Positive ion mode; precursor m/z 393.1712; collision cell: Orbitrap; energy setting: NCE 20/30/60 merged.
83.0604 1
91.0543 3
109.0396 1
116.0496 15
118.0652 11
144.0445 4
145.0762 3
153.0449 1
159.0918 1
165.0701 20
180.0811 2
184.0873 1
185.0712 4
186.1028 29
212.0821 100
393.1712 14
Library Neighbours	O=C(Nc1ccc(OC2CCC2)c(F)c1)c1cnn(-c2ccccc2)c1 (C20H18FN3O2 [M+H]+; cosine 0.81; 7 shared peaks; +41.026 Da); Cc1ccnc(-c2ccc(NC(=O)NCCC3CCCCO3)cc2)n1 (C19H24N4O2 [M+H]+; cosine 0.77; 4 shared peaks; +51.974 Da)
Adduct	[M+H]+
Neutral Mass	392.1637
Formula	C25H20N4O
Fragments	212.0821 C12H10N3O+; 186.1028 C11H12N3+; 165.0701 C13H9+; 116.0496 C8H6N+
Class	Benzenoids / Fluorenes
Smiles	Cc1ncc(NC(=O)NC2c3ccccc3-c3ccccc32)c(-c2ccccc2)n1
Name	TrkA-IN-1
